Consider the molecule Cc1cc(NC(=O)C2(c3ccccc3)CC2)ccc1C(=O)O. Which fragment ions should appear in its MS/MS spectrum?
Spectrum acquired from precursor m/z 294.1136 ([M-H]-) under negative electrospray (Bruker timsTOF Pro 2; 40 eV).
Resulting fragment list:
major (>30%): [132.0449 [C8H6NO-] 106.0660 [C7H8N-]]
moderate (5-30%): [250.1234 [C17H16NO-] 176.0344 [C9H6NO3-] 117.0337 [C8H5O-] 117.0702 [C9H9-] 146.0602 [C9H8NO-] 207.1173 115.0551 [C9H7-] 182.0964]
minor (<5%): [294.1161 [C18H16NO3-] 205.1025 131.0373 [C8H5NO-] 105.0583 [C7H7N-] 220.0766 [C15H10NO-] 150.0565 [C8H8NO2-]]
